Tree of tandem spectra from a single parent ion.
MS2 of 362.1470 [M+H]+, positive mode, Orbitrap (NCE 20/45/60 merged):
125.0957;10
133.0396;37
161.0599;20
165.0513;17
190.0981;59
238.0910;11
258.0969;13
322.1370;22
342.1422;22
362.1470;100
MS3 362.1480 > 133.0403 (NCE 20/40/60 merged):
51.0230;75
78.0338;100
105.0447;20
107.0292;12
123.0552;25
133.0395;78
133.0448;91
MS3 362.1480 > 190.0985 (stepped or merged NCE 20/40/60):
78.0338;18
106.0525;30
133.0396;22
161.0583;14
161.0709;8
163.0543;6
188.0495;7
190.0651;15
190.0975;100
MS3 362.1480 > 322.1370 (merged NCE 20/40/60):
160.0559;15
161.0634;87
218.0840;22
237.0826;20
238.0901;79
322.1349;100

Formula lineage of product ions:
C19H19F3N3O+ -(C12H14F3N)-> C7H5N2O+
C19H19F3N3O+ -(C9H7F3)-> C10H12N3O+
C19H19F3N3O+ -(F2H2)-> C19H17FN3O+
1. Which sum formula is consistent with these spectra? C19H18F3N3O
2. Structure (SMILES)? O=C(NC1CC1)c1ccc(N2CCc3cccc(C(F)(F)F)c3C2)nc1
